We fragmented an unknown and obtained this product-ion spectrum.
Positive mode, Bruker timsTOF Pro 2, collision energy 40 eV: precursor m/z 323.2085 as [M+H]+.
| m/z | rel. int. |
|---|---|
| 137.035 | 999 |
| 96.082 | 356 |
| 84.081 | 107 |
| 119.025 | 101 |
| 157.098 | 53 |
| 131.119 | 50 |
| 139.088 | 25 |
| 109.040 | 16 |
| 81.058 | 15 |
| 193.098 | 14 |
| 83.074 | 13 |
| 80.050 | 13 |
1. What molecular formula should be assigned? C16H26N4O3
2. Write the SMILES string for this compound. CC(C)COc1ccc(NC(=O)NCC2(O)CCN(C)C2)cn1
3. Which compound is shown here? 3-[(3-hydroxy-1-methylpyrrolidin-3-yl)methyl]-1-[6-(2-methylpropoxy)pyridin-3-yl]urea
